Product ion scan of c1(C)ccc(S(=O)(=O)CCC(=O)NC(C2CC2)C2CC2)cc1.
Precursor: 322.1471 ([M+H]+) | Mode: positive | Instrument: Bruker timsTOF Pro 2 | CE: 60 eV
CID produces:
mz,intensity,formula
67.055,97,C5H7+
77.039,50,C6H5+
91.055,91,C7H7+
93.071,35,C7H9+
95.086,84,C7H11+
111.027,39,C6H7S+
112.113,100,C7H14N+
139.022,82,C7H7OS+
CCS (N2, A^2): 176.3
